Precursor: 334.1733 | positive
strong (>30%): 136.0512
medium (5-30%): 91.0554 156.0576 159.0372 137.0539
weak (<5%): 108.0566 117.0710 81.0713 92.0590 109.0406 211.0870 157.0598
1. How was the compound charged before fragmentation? [M+H]+
2. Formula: C18H21F2N3O
3. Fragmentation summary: 159.0372 C6H5F2N2O+, 156.0576 C6H7FN3O+, 136.0512 C6H6N3O+
4. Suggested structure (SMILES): Cn1ncc(C(=O)NC2CCCC2Cc2ccccc2)c1C(F)F
5. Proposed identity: N-(2-benzylcyclopentyl)-5-(difluoromethyl)-1-methyl-1H-pyrazole-4-carboxamide
6. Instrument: Bruker timsTOF Pro 2
7. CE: 40 eV
8. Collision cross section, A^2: 172.1
